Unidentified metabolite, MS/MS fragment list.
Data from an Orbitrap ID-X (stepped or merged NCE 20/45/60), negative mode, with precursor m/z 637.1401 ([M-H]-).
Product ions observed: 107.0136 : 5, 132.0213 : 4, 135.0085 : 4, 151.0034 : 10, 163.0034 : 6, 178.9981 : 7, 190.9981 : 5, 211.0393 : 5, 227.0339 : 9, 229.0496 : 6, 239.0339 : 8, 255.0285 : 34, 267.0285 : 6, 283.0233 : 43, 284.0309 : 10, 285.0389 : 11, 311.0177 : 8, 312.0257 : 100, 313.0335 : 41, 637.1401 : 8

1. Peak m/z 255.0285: C14H7O5-
2. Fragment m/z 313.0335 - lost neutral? C12H20O10
3. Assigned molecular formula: C28H30O17
4. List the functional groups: phenol, alcohol, glycoside, benzene ring
5. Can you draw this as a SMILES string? O=c1c(OC2OC(CO)C(O)C(O)C2OC2OC(CO)C(O)C(O)C2O)c(-c2ccc(O)cc2)oc2cc3c(c(O)c12)OCO3
